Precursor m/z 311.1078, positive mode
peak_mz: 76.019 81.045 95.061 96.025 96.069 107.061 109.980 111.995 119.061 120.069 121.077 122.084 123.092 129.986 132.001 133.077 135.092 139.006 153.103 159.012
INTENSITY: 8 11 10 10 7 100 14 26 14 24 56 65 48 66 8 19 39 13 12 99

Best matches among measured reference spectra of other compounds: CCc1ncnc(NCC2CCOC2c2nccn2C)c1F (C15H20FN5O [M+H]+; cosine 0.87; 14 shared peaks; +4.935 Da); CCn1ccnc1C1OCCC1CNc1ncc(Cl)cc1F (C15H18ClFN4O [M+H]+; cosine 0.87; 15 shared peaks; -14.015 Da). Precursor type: [M+H]+. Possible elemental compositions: C14H16ClFN4O (+2.8 ppm), C22H14O2 (+3.7 ppm), C14H19ClN4S (-4.4 ppm), C8H18ClF3N4O3 (-4.6 ppm), C19H18O2S (-7.2 ppm); 53 CHNOPSFCl formulas within 10 ppm. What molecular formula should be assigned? C14H16ClFN4O. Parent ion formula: C14H17ClFN4O+. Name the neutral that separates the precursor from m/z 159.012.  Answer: C8H12N2O. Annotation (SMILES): Cn1ccnc1C1OCCC1CNc1ncc(Cl)cc1F. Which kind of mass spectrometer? Bruker timsTOF Pro 2. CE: 60 eV. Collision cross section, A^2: 166.8.
